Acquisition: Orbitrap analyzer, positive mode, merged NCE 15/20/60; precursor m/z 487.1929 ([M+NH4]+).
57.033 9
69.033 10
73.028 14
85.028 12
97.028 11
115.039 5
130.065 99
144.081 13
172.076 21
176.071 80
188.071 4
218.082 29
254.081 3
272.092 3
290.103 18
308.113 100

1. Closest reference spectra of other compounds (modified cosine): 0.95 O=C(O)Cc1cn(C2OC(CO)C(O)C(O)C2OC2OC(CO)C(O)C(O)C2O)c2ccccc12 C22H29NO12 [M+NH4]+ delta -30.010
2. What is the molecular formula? C21H27NO11
3. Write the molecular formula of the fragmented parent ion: C21H31N2O11+
4. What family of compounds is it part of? Indolyl carboxylic acids and derivatives
5. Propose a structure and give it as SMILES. C1(O)C(O)C(CO)OC(OC2C(O)C(O)COC2n2cc(CC(=O)O)c3ccccc32)C1O
